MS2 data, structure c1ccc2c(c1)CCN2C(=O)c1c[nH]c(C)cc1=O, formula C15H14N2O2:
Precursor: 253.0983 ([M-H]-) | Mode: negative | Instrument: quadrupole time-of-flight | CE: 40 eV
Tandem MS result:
ms2 = [(107.0379, 23), (108.0456, 38), (116.0506, 100), (118.0662, 42), (233.0724, 3), (235.0875, 7), (253.0982, 8)]
